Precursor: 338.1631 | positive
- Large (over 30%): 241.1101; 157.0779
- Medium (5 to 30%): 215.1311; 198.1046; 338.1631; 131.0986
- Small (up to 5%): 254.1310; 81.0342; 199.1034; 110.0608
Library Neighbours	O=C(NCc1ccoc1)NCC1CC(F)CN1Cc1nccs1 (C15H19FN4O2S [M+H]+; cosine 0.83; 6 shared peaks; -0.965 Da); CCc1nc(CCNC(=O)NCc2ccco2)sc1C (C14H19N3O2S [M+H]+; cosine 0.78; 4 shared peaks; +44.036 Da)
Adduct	[M+H]+
Candidate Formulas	C15H20FN5O3 (+2.4 ppm), C12H24ClF4N3O (+4.2 ppm), C16H29Cl2NO2 (-5.1 ppm); 38 CHNOPSFCl formulas within 10 ppm
Formula	C15H20FN5O3
Smiles	C1(F)CC(CNC(=O)NCc2ccco2)N(Cc2noc(C)n2)C1
Instrument	Bruker timsTOF Pro 2
Collision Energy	20 eV
Ccs	176.5
